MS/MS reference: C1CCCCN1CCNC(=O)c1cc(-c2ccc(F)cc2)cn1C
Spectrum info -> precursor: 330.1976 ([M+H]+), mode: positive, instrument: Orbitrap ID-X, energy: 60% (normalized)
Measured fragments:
strong (>30%): 202.066 [C12H9FNO+] 245.109 [C14H14FN2O+]
medium (5-30%): 112.112 [C7H14N+] 174.071 [C11H9FN+]
weak (<5%): 147.060 155.118 [C8H15N2O+] 201.082 [C12H10FN2+]
